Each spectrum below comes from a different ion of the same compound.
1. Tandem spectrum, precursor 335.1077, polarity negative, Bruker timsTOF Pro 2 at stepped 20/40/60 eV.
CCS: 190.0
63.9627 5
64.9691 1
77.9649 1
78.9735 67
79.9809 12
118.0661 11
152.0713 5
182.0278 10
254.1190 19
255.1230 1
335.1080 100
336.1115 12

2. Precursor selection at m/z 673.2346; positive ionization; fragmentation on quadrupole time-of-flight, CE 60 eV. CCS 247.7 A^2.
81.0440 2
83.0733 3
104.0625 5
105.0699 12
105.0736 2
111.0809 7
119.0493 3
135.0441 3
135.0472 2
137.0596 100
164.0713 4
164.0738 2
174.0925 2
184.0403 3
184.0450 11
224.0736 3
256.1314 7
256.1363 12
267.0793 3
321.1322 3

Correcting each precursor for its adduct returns 336.1150 from 335.1077 as [M-H]-; 336.1137 from 673.2346 as [2M+H]+.
Write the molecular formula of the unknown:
C16H20N2O4S
What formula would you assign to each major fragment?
from the [2M+H]+ precursor, 164.0713 C9H10NO2+; 137.0596 C8H9O2+; 111.0809 C7H11O+; 105.0699 C8H9+; 104.0625 C8H8+
SMILES:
Cc1oc(C)c(C(=O)NCc2ccc(CS(N)(=O)=O)cc2)c1C
